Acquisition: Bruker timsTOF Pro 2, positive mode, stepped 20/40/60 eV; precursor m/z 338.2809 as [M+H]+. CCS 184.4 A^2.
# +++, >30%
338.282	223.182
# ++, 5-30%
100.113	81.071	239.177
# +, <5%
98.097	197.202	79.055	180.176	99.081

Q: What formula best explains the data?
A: C19H35N3O2
Q: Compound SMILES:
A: CC1CCN(C2CCC(NC(=O)NCC3(CCO)CC3)CC2)CC1
Q: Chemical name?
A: 3-{[1-(2-hydroxyethyl)cyclopropyl]methyl}-1-[4-(4-methylpiperidin-1-yl)cyclohexyl]urea
